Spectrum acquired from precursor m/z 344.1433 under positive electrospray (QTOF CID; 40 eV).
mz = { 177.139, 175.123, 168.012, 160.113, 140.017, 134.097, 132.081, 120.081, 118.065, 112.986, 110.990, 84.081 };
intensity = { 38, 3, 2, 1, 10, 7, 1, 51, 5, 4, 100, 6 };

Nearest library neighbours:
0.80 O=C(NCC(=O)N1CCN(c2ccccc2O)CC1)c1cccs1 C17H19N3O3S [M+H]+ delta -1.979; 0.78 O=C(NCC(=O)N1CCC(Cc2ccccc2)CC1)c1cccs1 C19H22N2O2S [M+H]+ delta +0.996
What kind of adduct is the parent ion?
[M+H]+
Candidate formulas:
C18H21N3O2S (+1.7 ppm), C23H18FNO (-3.6 ppm), C15H23Cl2N5 (+8.7 ppm); 59 CHNOPSFCl formulas within 10 ppm
Anyone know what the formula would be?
C18H21N3O2S
Assign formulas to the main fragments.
177.139 C11H17N2+; 175.123 C11H15N2+; 140.017 C6H6NOS+; 134.097 C9H12N+; 120.081 C8H10N+; 118.065 C8H8N+; 110.990 C5H3OS+; 84.081 C5H10N+
Which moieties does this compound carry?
amide; aniline nitrogen; benzene ring; piperazine; thiophene
Putative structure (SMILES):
CC1CN(C(=O)CNC(=O)c2cccs2)CCN1c1ccccc1
